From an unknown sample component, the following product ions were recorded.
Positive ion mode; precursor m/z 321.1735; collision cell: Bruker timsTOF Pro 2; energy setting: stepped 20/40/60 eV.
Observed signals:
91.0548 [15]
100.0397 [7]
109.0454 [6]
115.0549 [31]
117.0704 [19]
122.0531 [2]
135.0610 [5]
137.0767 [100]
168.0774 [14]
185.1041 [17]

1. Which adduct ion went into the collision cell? [M+H]+
2. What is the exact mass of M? 320.1649
3. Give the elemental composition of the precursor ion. C16H22FN4O2+
4. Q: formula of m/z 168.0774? C7H10N3O2+
5. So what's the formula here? C16H21FN4O2
6. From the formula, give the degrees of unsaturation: 8
7. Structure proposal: Cc1ccc(C(C)NC(=O)CCc2nc(N(C)C)no2)cc1F
